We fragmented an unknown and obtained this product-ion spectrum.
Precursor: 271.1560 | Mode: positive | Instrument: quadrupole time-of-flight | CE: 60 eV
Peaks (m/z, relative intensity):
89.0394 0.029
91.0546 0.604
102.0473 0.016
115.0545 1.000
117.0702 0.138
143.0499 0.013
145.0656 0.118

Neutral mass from [M+H]+: 271.1560 - 1.0073 = 270.1487 Da.
Formula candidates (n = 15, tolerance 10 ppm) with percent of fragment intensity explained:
C12H19FN4O2 -1.8 ppm, 48%
C15H18N4O +2.5 ppm, 100%
C8H15FN10 +8.2 ppm, 93%
Annotation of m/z 145.0656 as C10H9O+ requires C15H18N4O; C8H15FN10 cannot supply it.
Note: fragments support C15H18N4O best. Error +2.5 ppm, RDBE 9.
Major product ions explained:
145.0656 C10H9O+, loss of C5H10N4
117.0702 C9H9+, loss of C6H10N4O
115.0545 C9H7+, loss of C6H12N4O
91.0546 C7H7+, loss of C8H12N4O; benzyl/tropylium
Output: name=3-cyclopropyl-N-[2-(3-methyl-4H-1,2,4-triazol-4-yl)ethyl]benzamide; formula=C15H18N4O; smiles=Cc1nncn1CCNC(=O)c1cccc(C2CC2)c1
